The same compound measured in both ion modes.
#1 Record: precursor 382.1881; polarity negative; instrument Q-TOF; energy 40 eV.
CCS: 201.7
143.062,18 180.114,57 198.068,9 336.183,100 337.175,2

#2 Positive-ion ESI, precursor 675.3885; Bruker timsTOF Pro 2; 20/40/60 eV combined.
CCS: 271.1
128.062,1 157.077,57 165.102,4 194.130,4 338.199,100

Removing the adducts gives 337.1899 from 382.1881 as [M+HCOO]-, 337.1906 from 675.3885 as [2M+H]+.
Question: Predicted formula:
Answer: C19H23N5O
Question: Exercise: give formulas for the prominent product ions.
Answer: from the [M+HCOO]- precursor, 336.183 C19H22N5O-, 198.068 C11H8N3O-, 180.114 C9H14N3O-, 143.062 C9H7N2-
Question: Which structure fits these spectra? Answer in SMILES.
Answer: CCn1cc(C(=O)NCc2ccc(-c3ccn[nH]3)cc2)c(C(C)C)n1
